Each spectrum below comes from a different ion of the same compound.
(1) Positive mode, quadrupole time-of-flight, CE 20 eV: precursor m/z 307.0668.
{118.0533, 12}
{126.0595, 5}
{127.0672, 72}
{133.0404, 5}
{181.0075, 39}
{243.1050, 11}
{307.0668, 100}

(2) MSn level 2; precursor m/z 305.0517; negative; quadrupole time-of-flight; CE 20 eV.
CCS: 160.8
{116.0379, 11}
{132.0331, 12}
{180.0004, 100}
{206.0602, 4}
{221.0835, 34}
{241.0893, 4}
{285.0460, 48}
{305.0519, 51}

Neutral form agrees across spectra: 306.0595 from 307.0668 as [M+H]+, 306.0590 from 305.0517 as [M-H]-.
1. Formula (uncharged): C13H11FN4O2S
2. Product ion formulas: from the [M+H]+ precursor, 181.0075 C7H5N2O2S+, 127.0672 C6H8FN2+
3. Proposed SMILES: c1ccnc(N(C)S(=O)(=O)c2c[nH]c3ncccc23)c1F
4. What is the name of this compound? N-(3-fluoropyridin-2-yl)-N-methyl-1H-pyrrolo[2,3-b]pyridine-3-sulfonamide
